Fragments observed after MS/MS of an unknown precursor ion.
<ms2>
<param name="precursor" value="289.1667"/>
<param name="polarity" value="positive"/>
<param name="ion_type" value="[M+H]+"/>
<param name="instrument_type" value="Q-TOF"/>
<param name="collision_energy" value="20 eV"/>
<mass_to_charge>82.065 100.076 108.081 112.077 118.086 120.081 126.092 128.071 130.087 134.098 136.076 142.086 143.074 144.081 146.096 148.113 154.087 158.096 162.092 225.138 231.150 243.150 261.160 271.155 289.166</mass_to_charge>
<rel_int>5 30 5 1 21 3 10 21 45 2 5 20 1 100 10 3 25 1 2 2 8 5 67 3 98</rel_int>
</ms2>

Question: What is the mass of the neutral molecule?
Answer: 288.1586
Question: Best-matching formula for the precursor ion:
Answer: C15H21N4O2+
Question: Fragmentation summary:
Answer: 130.087 C6H12NO2+, 128.071 C6H10NO2+, 118.086 C5H12NO2+, 100.076 C5H10NO+, 82.065 C5H8N+
Question: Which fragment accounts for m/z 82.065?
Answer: C5H8N+
Question: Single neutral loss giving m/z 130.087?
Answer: C9H9N3
Question: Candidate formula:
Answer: C15H20N4O2
Question: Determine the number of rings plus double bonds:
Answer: 8
Question: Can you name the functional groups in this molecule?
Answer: alcohol; tertiary amine; benzene ring; pyrrolidine
Question: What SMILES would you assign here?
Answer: Cc1ccccc1-n1cc(CN2CC(O)CC2CO)nn1
